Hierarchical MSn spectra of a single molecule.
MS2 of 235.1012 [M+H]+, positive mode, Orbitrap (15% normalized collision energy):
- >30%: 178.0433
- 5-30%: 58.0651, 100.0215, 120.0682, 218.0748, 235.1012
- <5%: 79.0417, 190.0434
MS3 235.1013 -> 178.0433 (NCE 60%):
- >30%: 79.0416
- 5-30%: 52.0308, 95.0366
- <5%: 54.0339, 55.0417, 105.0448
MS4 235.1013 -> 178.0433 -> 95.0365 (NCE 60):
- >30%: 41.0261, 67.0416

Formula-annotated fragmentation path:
C11H15N4S+ -(C3H7N)-> C8H8N3S+
Anyone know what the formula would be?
C11H14N4S
In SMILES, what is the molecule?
CC(=NNC(=S)N1CCC1)c1ccccn1
